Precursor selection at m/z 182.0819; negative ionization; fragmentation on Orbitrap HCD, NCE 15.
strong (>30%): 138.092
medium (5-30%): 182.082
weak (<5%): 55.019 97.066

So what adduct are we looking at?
[M-H]-
Candidate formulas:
C7H15F2NS (-0.8 ppm), C9H13NO3 (-2.0 ppm), C4H14ClN5O (+2.7 ppm)
Which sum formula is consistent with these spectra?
C9H13NO3
Parent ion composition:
C9H12NO3-
Annotated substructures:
carboxylic acid
Enter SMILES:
C(=O)(O)c1oc(CC(C)C)nc1C
